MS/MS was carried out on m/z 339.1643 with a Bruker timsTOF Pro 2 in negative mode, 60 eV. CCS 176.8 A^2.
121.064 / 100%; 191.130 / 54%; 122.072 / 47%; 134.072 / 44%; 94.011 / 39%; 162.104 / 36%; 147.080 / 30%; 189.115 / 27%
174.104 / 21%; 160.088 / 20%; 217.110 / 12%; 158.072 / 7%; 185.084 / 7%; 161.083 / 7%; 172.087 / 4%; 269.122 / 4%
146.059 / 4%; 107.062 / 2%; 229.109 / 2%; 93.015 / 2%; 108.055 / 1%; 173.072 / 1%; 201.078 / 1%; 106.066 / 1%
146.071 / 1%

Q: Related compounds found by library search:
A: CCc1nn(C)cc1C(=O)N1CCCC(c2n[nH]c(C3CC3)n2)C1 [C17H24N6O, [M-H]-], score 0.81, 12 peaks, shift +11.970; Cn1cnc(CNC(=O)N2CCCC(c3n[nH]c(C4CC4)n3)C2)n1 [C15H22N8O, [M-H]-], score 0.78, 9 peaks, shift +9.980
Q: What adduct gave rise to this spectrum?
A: [M-H]-
Q: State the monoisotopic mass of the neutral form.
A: 340.1711
Q: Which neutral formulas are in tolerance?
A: C16H22F2N4O2 (+1.5 ppm), C14H28O9 (-5.2 ppm), C12H29N4O3PS (+5.2 ppm), C14H21F5N4 (+8.6 ppm); 43 CHNOPSFCl formulas within 10 ppm
Q: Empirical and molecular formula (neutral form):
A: C16H22F2N4O2
Q: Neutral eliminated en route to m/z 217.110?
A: C5H8F2O
Q: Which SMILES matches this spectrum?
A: FC(F)(C(=O)N1CCCC(c2n[nH]c(C3CC3)n2)C1)C1(O)CCC1
